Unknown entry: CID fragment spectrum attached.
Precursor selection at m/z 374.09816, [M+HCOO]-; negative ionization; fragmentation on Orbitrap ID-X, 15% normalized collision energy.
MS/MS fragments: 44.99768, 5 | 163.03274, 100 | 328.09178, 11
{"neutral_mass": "329.0998", "precursor_ion": "C18H17FN3O3S-", "neutral_losses": "CH2O2 (formic acid from the adduct) to 328.09178", "formula": "C17H16FN3OS", "rdbe": "11", "groups": "amide, nitrile, thioether, benzene ring, pyridine, aryl fluoride", "smiles": "Cc1cc(C)c(C#N)c(SCCC(=O)Nc2ccc(F)cc2)n1"}
